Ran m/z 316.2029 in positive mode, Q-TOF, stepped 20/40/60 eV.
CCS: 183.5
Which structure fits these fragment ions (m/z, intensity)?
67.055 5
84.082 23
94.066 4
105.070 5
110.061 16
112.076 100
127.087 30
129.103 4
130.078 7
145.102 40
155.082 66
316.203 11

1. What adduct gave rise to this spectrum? [M+H]+
2. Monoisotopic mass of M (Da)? 315.1947
3. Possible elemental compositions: C11H25N9S (+0.8 ppm), C10H27ClFN7O (+2.1 ppm), C18H25N3O2 (+3.0 ppm), C15H29ClF3N (+5.0 ppm), C11H22FN9O (+7.9 ppm); 19 CHNOPSFCl formulas within 10 ppm
4. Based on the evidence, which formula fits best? C18H25N3O2
5. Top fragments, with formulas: 155.082 C7H11N2O2+, 145.102 C11H13+, 127.087 C6H11N2O+, 112.076 C6H10NO+, 84.082 C5H10N+
6. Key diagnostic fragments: 84.082 = tetrahydropyridinium (piperidine type)
7. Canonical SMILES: Cc1ccc(C2CC2NC(=O)N2CCC(C(N)=O)CC2)cc1C
